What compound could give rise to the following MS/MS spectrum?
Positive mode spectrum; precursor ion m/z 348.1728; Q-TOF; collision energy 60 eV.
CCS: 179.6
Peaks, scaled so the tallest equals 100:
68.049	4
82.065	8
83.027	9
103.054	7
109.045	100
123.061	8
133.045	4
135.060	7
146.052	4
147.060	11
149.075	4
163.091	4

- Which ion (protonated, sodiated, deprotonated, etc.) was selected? [M+H]+
- Product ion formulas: 147.060 C10H8F+; 123.061 C8H8F+; 109.045 C7H6F+
- Give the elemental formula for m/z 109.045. C7H6F+
- Substructure-indicative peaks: 109.045 = fluorobenzyl
- Neutral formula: C18H22FN3O3
- Double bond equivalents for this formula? 9
- Connectivity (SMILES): c1cc(F)ccc1CC1(CO)CCN(C(=O)CCc2nc(C)no2)C1
